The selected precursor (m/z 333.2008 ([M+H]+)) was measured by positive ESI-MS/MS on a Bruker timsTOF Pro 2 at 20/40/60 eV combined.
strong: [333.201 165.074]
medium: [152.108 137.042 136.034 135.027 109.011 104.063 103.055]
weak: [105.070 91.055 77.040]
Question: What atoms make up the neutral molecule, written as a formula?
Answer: C19H28N2OS
Question: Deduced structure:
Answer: CCSc1ccc(C(C)NC(=O)CC2CC3CCC(C2)N3)cc1
